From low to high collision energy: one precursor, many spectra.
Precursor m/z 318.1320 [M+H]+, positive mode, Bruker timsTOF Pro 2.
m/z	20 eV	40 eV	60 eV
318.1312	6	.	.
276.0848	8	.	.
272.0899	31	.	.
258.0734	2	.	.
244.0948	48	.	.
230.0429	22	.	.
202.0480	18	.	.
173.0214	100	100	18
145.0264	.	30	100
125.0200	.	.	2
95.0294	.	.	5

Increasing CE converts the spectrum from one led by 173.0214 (C8H4F3O+) to one led by 145.0264 (C7H4F3+).
Interpreted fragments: 272.0899 C13H13F3NO2+; 244.0948 C12H13F3NO+; 230.0429 C10H7F3NO2+; 202.0480 C9H7F3NO+; 173.0214 C8H4F3O+; 145.0264 C7H4F3+
What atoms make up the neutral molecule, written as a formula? C15H18F3NO3
Predicted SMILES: CCOC(=O)CN(C(=O)c1ccc(C(F)(F)F)cc1)C(C)C
Name: ethyl 2-[N-(propan-2-yl)-1-[4-(trifluoromethyl)phenyl]formamido]acetate
